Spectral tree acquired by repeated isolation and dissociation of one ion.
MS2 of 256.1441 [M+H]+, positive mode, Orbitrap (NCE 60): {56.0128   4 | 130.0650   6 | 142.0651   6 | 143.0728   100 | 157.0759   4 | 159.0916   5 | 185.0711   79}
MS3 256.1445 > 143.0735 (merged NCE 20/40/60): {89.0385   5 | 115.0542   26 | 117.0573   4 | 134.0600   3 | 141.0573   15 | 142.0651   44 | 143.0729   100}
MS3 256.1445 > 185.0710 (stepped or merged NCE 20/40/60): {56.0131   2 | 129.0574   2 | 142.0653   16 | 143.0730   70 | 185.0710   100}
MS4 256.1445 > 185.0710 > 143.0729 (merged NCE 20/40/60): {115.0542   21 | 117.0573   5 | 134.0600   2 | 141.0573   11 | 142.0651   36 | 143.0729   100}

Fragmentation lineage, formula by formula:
C15H18N3O+ -(C5H9N2O)-> C10H9N+
C15H18N3O+ -(C4H9N)-> C11H9N2O+ -(CNO)-> C10H9N+
Q: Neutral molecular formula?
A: C15H17N3O
Q: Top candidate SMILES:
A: O=C(NCc1ccc2ncccc2c1)NCC1CC1
